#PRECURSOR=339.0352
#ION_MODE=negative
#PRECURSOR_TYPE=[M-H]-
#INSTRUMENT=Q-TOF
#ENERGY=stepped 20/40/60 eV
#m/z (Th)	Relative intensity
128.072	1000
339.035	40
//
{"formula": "C14H17BrN2O3", "groups": "carboxylic acid; urea; benzene ring; piperidine; aryl bromide", "smiles": "C1(C(=O)O)CCCN(C(=O)NCc2ccccc2Br)C1", "name": "(3S)-1-{[(2-bromophenyl)methyl]carbamoyl}piperidine-3-carboxylic acid"}
